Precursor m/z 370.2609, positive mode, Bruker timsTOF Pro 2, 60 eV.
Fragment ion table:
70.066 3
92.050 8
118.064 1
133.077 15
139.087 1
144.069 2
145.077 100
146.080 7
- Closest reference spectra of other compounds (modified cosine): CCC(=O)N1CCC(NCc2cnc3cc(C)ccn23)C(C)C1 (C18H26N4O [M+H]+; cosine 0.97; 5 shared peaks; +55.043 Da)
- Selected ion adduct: [M+H]+
- Candidate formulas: C21H31N5O (+2.1 ppm), C15H36ClN5O3 (+8.0 ppm), C13H32FN7O4 (+9.9 ppm); 19 CHNOPSFCl formulas within 10 ppm
- From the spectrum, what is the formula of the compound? C21H31N5O
- Which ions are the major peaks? 145.077 C9H9N2+, 133.077 C8H9N2+, 92.050 C6H6N+
- Substructures: tertiary amine; urea; pyridine; piperidine; imidazole
- Best-matching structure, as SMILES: Cc1ccn2c(CN3CCC(NC(=O)NC4CCCCC4)CC3)cnc2c1
- Annotated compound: 1-cyclohexyl-3-[1-({7-methylimidazo[1,2-a]pyridin-3-yl}methyl)piperidin-4-yl]urea
